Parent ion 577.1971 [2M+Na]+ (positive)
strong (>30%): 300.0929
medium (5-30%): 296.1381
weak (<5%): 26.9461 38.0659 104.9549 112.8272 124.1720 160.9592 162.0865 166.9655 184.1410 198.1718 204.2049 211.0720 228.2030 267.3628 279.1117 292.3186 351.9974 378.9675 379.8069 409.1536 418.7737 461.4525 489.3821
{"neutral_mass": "277.1038", "formula": "C11H14F3N3O2", "instrument": "Bruker timsTOF Pro 2", "collision_energy": "60 eV", "ccs": "231.3"}
